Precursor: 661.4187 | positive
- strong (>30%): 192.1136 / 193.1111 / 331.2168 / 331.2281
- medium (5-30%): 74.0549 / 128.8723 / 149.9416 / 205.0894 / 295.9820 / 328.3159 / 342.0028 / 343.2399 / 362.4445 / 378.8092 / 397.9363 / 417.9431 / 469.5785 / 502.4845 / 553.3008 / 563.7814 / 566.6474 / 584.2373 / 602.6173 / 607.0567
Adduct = [2M+H]+
Formula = C18H26N4O2
Smiles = CC1CCCC(NC(=O)NC2CCCN(c3cccnc3)C2=O)C1
Instrument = Bruker timsTOF Pro 2
Collision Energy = stepped 20/40/60 eV
Ccs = 245.9
